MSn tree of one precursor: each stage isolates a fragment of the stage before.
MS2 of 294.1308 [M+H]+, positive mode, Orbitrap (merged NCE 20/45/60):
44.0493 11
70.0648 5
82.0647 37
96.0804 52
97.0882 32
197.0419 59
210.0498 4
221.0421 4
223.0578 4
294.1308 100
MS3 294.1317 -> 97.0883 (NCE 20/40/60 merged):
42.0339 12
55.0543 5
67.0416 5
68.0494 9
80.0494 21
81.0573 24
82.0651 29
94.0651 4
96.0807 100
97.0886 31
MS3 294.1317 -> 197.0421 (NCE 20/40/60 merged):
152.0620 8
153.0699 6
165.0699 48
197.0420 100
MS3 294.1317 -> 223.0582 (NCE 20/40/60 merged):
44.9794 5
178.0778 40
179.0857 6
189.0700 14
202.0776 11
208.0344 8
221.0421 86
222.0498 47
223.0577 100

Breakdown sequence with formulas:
C19H20NS+ -(C13H9S)-> C6H11N+
C19H20NS+ -(C6H11N)-> C13H9S+
C19H20NS+ -(C4H9N)-> C15H11S+
Formula	C19H19NS
Class	Benzothiopyrans / 1-benzothiopyrans
Name	pimethixene
Smiles	c1ccc2c(c1)Sc1ccccc1C2=C1CCN(C)CC1
